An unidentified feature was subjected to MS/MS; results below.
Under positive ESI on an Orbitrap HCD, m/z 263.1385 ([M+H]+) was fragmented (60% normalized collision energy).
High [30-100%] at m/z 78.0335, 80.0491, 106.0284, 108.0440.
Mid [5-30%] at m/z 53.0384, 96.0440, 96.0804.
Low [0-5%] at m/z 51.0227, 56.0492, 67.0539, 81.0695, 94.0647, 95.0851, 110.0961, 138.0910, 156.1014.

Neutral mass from [M+H]+: 263.1385 - 1.0073 = 262.1312 Da.
Mass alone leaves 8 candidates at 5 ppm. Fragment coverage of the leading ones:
C12H20F2N2S -1.2 ppm, 47%
C8H19N6O2P +2.0 ppm, 83%
C14H18N2O3 -2.0 ppm, 100%
C7H15FN8O2 +3.9 ppm, 82%
C7H18N8OS -4.6 ppm, 81%
The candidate C14H18N2O3 wins on explained fragment intensity; error -2.0 ppm, RDBE 7.
Main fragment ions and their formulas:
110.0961 C7H12N+, loss of C7H7NO3
108.0440 C6H6NO+, loss of C8H13NO2
106.0284 C6H4NO+, loss of C8H15NO2
96.0804 C6H10N+, loss of C8H9NO3
96.0440 C5H6NO+, loss of C9H13NO2
94.0647 C6H8N+, loss of C8H11NO3
80.0491 C5H6N+, loss of C9H13NO3
78.0335 C5H4N+, loss of C9H15NO3
53.0384 C4H5+, loss of C10H14N2O3
Here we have 3-[1-(pyridine-3-carbonyl)piperidin-3-yl]propanoic acid, C14H18N2O3, whose SMILES is O=C(O)CCC1CCCN(C(=O)c2cccnc2)C1.
